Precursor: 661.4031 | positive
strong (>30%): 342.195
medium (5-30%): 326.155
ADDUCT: [2M+Na]+
FORMULA: C18H26FN3O
FRAGMENTS: 342.195 C18H26FN3NaO+
INSTRUMENT: Bruker timsTOF Pro 2
COLLISION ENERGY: 20 eV
CCS: 249.3
